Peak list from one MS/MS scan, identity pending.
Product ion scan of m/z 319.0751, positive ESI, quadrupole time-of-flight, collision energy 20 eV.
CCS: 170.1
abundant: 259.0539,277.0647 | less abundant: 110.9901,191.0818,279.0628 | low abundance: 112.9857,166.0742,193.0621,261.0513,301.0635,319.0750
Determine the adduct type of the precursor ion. [M+H]+
If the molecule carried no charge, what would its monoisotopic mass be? 318.0674
Precursor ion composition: C15H15N2O4S+
Which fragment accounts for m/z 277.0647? C13H13N2O3S+
What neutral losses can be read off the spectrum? C2H2O (ketene) to 277.0647
Anyone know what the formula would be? C15H14N2O4S
Q: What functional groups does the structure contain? amide; benzene ring; thiophene
Output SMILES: CC(=O)Nc1cc2c(cc1NC(=O)c1cccs1)OCCO2
